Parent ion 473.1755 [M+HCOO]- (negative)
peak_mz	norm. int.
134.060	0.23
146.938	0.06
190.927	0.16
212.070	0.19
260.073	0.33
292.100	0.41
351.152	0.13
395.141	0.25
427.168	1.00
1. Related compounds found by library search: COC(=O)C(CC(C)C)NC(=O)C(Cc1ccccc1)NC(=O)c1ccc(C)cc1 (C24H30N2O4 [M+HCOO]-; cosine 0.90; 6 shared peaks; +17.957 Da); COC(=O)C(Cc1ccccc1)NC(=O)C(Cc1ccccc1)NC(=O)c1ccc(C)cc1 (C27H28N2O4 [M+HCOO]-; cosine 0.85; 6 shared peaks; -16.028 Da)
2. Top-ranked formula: C23H28N2O4S
3. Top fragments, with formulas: 427.168 C23H27N2O4S-, 351.152 C21H23N2OS-
4. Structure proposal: COC(=O)C(CCSC)NC(=O)C(Cc1ccccc1)NC(=O)c1ccc(C)cc1
5. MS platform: Orbitrap ID-X
6. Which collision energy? NCE 20
